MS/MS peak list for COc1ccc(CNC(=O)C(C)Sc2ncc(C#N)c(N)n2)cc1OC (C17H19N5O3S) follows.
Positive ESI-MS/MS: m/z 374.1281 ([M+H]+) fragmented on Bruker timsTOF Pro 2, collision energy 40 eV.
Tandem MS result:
**>30%** 151.076,179.039
**5-30%** 107.049,207.034
**<5%** 91.055,120.056,135.045
CCS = 182.9
